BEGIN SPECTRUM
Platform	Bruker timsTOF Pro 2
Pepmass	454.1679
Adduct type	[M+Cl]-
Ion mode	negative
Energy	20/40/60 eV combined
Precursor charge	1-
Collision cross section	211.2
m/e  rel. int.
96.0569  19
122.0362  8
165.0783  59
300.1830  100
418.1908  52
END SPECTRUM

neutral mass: 419.1991
fragments: 418.1908 C20H28N5O3S-, 300.1830 C16H22N5O-, 165.0783 C7H9N4O-, 122.0362 C5H4N3O-, 96.0569 C4H6N3-
formula: C20H29N5O3S
smiles: Cc1cc(NC(=O)CN(C)Cc2ccccc2N(C)C)n(C2CCS(=O)(=O)C2)n1
